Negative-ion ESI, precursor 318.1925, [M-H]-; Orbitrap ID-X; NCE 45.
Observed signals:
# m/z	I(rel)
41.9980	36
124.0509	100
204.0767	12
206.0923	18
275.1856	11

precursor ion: C16H24N5O2-
fragments: 275.1856 C15H23N4O-, 206.0923 C10H12N3O2-, 204.0767 C10H10N3O2-, 124.0509 C5H6N3O-, 41.9980 CNO-
neutral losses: CHNO (isocyanic acid) to 275.1856
formula: C16H25N5O2
rdbe: 7
groups: amide; tertiary amine; piperidine; pyrimidine
smiles: Cc1cc(=O)nc(N2CCC(C(N)=O)(N3CCCCC3)CC2)[nH]1
